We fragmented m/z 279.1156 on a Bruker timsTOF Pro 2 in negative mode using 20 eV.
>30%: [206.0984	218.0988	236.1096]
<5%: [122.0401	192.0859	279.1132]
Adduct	[M-H]-
Neutral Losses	CHNO (isocyanic acid) to 236.1096
Formula	C14H17FN2O3
Smiles	CC1OCCC1C(=O)NC(C(N)=O)c1ccc(F)cc1
